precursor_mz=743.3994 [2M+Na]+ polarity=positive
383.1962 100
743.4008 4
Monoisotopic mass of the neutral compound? 360.2049. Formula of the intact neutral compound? C20H28N2O4. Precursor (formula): C40H56N4NaO8+. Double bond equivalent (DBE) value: 8. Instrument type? Bruker timsTOF Pro 2. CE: 20 eV. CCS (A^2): 270.5.
